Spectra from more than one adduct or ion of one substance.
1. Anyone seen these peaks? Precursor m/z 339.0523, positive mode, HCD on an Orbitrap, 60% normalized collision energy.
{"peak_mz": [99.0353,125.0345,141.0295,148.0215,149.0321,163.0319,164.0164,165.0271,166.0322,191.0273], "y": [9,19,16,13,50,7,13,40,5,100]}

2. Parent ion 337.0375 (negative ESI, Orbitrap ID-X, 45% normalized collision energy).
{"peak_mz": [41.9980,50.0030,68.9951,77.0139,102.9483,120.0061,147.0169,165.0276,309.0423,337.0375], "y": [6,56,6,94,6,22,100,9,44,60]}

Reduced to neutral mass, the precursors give 338.0450 from 339.0523 as [M+H]+, 338.0448 from 337.0375 as [M-H]-.
FORMULA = C14H9F3N4OS
FRAGMENTS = from the [M+H]+ precursor, 191.0273 C9H7N2OS+; 163.0319 C8H7N2S+; 149.0321 C5H4F3N2+; 148.0215 C8H6NS+
NAME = N-(4-methyl-1,3-benzothiazol-2-yl)-4-(trifluoromethyl)pyrimidine-2-carboxamide
SMILES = Cc1cccc2sc(NC(=O)c3nccc(C(F)(F)F)n3)nc12
